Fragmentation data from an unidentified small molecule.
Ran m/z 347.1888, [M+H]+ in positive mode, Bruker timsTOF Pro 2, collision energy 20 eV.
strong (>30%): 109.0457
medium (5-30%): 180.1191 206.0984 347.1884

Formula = C18H23FN4O2
Name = 1-cyclobutyl-1-[(2-fluorophenyl)methyl]-3-[1-(5-methyl-1,2,4-oxadiazol-3-yl)propyl]urea
Smiles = CCC(NC(=O)N(Cc1ccccc1F)C1CCC1)c1noc(C)n1
